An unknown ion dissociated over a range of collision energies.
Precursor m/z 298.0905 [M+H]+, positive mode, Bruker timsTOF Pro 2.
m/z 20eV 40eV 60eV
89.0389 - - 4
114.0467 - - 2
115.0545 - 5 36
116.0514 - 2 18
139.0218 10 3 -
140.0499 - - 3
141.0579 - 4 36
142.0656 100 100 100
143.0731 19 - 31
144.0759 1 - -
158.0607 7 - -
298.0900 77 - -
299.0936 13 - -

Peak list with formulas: 143.0731 C10H9N+, 142.0656 C10H8N+, 141.0579 C10H7N+, 139.0218 C7H7OS+. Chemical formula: C17H15NO2S. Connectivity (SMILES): c1ccc2cccc(CS(=O)(=O)c3ccc(C)cc3)c2n1.
